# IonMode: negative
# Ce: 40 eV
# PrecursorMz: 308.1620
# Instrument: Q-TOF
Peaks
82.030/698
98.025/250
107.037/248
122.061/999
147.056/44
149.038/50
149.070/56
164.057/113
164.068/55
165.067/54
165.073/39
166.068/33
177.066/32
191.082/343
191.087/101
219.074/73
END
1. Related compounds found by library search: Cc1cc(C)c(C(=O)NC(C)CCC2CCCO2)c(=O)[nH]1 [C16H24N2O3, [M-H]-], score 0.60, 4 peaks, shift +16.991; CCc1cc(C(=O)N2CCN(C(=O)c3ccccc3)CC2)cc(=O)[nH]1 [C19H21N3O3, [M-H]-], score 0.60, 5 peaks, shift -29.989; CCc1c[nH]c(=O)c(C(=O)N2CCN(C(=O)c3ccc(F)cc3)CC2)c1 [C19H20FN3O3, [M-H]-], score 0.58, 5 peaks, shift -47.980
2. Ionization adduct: [M-H]-
3. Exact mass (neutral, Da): 309.1689
4. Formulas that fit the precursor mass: C15H23N3O4 (+1.4 ppm), C13H28NO5P (-4.0 ppm), C15H23F4NO (-7.4 ppm); 20 CHNOPSFCl formulas within 10 ppm
5. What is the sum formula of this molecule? C15H23N3O4
6. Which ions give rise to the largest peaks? 191.082 C10H11N2O2-; 122.061 C7H8NO-; 82.030 C4H4NO-
7. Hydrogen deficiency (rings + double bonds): 6
8. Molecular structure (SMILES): Cc1onc(C2CC2)c1C(=O)NC(CO)CN1CCOCC1
